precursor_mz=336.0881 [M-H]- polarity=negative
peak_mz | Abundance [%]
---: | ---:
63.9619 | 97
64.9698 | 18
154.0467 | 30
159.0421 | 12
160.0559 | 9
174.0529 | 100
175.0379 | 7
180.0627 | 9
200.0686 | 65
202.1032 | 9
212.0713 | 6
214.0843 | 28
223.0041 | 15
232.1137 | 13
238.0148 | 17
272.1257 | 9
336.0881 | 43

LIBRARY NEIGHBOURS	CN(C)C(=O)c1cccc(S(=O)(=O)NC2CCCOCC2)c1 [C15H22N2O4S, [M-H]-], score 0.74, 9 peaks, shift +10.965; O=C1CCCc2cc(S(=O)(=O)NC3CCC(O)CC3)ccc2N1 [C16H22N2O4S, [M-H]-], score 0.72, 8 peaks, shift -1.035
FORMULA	C14H18F3NO3S
FRAGMENTS	223.0041 C8H6F3O2S-, 159.0421 C8H6F3-, 64.9698 HO2S-, 63.9619 O2S-
GROUPS	sulfonamide, benzene ring, trifluoromethyl
SMILES	Cc1cc(C(F)(F)F)ccc1S(=O)(=O)NC1CCCOCC1
INSTRUMENT	Orbitrap ID-X
COLLISION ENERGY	NCE 45
